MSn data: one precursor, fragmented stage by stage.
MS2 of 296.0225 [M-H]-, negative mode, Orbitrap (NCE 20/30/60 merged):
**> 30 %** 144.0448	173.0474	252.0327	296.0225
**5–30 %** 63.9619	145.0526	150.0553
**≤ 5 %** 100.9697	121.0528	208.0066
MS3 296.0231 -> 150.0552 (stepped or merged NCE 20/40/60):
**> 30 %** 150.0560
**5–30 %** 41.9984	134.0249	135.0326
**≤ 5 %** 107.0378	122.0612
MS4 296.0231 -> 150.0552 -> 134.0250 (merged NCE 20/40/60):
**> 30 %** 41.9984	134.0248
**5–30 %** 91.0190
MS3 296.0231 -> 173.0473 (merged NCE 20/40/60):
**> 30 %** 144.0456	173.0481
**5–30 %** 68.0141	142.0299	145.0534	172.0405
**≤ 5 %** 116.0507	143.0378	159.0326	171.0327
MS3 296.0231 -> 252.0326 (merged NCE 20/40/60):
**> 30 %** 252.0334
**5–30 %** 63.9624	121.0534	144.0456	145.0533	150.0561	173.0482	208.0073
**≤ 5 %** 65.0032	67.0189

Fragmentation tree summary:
C12H10NO6S- -(C4H2O4S)-> C8H8NO2- -(CH4)-> C7H4NO2-
C12H10NO6S- -(CO2)-> C11H10NO4S-
Elemental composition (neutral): C12H11NO6S. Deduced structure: COc1ccc(C(=O)O)c(NS(=O)(=O)c2ccoc2)c1. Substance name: 2-(furan-3-sulfonamido)-4-methoxybenzoic acid.
